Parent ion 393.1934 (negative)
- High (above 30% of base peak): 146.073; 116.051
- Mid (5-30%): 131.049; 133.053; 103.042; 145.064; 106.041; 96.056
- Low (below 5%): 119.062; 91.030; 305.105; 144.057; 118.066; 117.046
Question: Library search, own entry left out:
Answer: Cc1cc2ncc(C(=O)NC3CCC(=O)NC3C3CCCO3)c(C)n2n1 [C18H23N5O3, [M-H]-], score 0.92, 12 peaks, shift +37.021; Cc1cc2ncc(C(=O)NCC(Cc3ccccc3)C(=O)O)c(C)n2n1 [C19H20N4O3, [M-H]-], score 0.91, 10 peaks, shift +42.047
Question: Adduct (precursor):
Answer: [M-H]-
Question: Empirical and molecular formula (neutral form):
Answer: C22H26N4O3
Question: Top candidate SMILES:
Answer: Cc1cc2ncc(C(=O)NC(c3ccc4c(c3)OCCCO4)C(C)C)c(C)n2n1
Question: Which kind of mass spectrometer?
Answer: Bruker timsTOF Pro 2
Question: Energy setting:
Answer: 60 eV
Question: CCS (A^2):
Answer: 207.0
